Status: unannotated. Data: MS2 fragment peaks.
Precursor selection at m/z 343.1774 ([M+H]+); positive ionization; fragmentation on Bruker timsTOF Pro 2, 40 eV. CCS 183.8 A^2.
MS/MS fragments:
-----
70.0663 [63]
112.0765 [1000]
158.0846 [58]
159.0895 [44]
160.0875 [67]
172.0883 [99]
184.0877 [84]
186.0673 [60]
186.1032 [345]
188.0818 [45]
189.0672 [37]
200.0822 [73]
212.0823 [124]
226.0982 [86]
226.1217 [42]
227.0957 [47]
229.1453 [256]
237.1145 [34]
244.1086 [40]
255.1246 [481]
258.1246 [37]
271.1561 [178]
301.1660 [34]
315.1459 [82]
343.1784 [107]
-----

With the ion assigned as [M+H]+, the free molecule has mass 343.1774 - 1.0073 = 342.1701.
Candidates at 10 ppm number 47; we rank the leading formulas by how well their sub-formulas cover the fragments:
C18H22N4O3 +2.7 ppm, 100%
C12H23N8O2P +5.7 ppm, 96%
C11H19FN10O2 +7.2 ppm, 94%
Preferred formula C18H22N4O3 -- +2.7 ppm, RDBE 10, strongest fragment support.
Annotated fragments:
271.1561 C15H19N4O+, loss of C3H4O2
255.1246 C14H15N4O+, loss of C4H8O2
229.1453 C13H17N4+, loss of C5H6O3
186.1032 C11H12N3+, loss of C7H11NO3
112.0765 C6H10NO+, loss of C12H13N3O2
Confirmed: CCOC(=O)c1cnc2nc(C)ccc2c1N1CCN(C(C)=O)CC1 (C18H22N4O3).
